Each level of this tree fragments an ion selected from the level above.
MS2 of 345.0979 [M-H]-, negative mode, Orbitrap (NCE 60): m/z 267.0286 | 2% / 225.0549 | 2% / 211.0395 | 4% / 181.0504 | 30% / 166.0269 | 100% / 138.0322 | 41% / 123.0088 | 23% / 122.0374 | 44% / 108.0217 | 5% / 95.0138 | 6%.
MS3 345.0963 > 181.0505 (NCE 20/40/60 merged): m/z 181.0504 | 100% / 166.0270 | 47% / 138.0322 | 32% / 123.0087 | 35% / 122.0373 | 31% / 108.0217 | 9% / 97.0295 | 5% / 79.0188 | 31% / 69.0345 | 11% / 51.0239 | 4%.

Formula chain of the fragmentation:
C18H17O7- -(C9H8O3)-> C9H9O4-
Identify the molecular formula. C18H18O7
Structure, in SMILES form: COC(=O)c1cc(O)cc(OC)c1C(=O)c1c(O)cc(C)cc1OC
Chemical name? Monomethylsulochrin
